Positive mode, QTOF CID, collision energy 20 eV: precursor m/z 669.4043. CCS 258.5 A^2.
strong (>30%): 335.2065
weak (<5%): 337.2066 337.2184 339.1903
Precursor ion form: [2M+H]+
From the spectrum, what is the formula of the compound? C15H25F3N4O
